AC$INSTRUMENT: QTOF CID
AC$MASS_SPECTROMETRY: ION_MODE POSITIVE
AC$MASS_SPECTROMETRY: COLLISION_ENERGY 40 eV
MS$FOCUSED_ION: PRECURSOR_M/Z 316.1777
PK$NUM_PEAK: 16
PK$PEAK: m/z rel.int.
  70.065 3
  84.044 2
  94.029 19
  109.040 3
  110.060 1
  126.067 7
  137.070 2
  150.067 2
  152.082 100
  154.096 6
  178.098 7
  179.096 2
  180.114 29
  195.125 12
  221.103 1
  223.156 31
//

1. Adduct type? [M+H]+
2. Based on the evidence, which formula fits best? C16H21N5O2
3. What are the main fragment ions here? 223.156 C11H19N4O+, 195.125 C9H15N4O+, 180.114 C9H14N3O+, 152.082 C7H10N3O+, 94.029 C5H4NO+
4. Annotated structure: CCOc1cc(C)nc(N2CCN(C(=O)c3ccc[nH]3)CC2)n1
5. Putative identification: 4-ethoxy-6-methyl-2-[4-(1H-pyrrole-2-carbonyl)piperazin-1-yl]pyrimidine
